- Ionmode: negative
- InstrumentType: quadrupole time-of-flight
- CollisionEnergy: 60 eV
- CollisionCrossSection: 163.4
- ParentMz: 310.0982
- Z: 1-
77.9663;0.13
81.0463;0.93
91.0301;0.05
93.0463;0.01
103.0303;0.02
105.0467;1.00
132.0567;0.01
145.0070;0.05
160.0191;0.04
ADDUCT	[M-H]-
NEUTRAL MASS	311.1052
FORMULA	C12H17N5O3S
SMILES	COC1CC(c2ncc[nH]2)N(S(=O)(=O)c2cn(C)cn2)C1
